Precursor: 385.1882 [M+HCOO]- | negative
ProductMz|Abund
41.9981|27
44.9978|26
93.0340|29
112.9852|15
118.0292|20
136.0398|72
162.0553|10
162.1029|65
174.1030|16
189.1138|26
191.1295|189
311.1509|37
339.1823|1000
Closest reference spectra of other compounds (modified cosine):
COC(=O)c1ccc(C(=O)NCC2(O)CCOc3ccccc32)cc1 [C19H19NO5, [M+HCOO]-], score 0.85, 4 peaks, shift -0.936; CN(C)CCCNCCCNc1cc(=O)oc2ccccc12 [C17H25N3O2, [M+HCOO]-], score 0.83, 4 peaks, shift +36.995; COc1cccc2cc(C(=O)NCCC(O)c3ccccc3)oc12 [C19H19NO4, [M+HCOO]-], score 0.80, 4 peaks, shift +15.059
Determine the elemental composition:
C19H24N4O2
Note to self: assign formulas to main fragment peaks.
339.1823 C19H23N4O2-; 311.1509 C17H19N4O2-; 162.1029 C9H12N3-; 136.0398 C7H6NO2-
Diagnostic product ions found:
41.9981 = cyanate
Chemical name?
4-(5-CYCLOPROPYL-4H-1,2,4-TRIAZOL-3-YL)-1-(2-ETHOXYBENZOYL)PIPERIDINE
Resolved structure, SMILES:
c1ccc(OCC)c(C(=O)N2CCC(c3nc(C4CC4)n[nH]3)CC2)c1
Which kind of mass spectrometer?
Orbitrap ID-X, MSn scans merged into one pseudo-MS2
Collision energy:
stepped or merged NCE 15/20/40/60
